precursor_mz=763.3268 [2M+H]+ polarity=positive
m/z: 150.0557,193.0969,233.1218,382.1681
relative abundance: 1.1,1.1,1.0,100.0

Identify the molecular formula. C20H20FN5O2
Any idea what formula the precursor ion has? C40H41F2N10O4+
Any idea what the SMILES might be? O=C(c1onc2c1CCCC2)N1CCn2c(Cc3cccc(F)c3)nnc2C1
MS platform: Bruker timsTOF Pro 2
Energy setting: 20/40/60 eV combined
Collision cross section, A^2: 252.5
